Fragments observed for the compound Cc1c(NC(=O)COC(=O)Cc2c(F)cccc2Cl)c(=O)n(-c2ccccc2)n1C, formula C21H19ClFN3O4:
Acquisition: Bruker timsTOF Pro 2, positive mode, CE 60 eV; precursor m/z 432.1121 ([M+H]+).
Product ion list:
69.0449 4
77.0387 5
83.0606 8
94.0652 6
97.0401 4
104.0498 11
106.0655 6
109.0399 23
118.0656 4
123.0558 29
130.0657 3
143.0063 100
147.0921 21
159.0924 5
175.0872 8
185.0712 4
202.0979 8
214.0982 16
216.1142 11
